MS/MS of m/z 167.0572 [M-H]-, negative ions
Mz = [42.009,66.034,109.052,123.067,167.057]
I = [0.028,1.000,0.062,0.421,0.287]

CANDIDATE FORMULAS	C6H8N4O2 (-1.5 ppm)
FORMULA	C6H8N4O2
NEUTRAL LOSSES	CO2 (carbon dioxide) to 123.067
SMILES	O=C(O)Cn1nnnc1C1CC1
INSTRUMENT	Orbitrap ID-X
COLLISION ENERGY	stepped or merged NCE 15/20/60
